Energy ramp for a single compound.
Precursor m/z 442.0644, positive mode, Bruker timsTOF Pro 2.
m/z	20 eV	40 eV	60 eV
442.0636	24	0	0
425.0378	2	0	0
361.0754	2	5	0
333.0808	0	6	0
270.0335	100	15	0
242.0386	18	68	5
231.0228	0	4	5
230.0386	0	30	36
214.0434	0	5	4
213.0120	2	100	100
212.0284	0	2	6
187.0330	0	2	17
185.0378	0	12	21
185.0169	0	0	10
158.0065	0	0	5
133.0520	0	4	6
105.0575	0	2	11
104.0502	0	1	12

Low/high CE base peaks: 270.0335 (C13H8N3O2S+) / 213.0120 (C11H5N2OS+).
Which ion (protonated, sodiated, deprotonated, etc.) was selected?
[M+H]+
Fragmentation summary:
270.0335 C13H8N3O2S+; 242.0386 C12H8N3OS+; 230.0386 C11H8N3OS+; 213.0120 C11H5N2OS+; 185.0378 C7H9N2O2S+; 105.0575 C7H7N+; 104.0502 C7H6N+
Top-ranked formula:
C19H15N5O4S2
Molecular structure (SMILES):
NS(=O)(=O)c1cccc(NC(=O)Cn2cnc3c(-c4ccccc4)nsc3c2=O)c1
Identified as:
2-{7-oxo-3-phenyl-6H,7H-[1,2]thiazolo[4,5-d]pyrimidin-6-yl}-N-(3-sulfamoylphenyl)acetamide
